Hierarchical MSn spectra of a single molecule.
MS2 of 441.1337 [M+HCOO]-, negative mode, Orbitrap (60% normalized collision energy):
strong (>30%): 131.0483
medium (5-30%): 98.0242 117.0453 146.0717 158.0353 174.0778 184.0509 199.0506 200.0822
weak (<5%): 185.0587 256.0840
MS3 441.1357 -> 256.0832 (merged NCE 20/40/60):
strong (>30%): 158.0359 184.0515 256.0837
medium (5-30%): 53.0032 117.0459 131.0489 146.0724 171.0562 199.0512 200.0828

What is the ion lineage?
C20H21N6O4S- -(C8H11NO2S)-> C12H10N5O2-
{"formula": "C19H20N6O2S", "smiles": "Cn1nnnc1-c1cccc(NC(=O)CCC(=O)N2CCc3sccc3C2)c1"}
